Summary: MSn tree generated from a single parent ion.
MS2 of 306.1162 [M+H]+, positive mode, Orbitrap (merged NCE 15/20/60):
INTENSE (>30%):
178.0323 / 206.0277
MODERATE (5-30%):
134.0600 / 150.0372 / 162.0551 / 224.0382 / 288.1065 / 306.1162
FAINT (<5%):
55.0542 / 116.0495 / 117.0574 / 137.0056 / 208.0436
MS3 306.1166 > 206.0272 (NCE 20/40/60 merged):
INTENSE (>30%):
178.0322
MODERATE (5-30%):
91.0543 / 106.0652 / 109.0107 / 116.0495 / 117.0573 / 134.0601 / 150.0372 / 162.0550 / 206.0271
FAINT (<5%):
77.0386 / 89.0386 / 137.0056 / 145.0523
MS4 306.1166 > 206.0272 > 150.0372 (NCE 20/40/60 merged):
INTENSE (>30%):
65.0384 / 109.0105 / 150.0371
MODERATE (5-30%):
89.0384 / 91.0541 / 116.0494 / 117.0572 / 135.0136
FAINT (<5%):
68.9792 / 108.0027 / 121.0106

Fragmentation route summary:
C16H20NO3S+ -(C6H12O)-> C10H8NO2S+ -(C2O2)-> C8H8NS+
formula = C16H19NO3S
smiles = Cn1c(=O)c([S+]([O-])C2CCCCC2)c(O)c2ccccc21
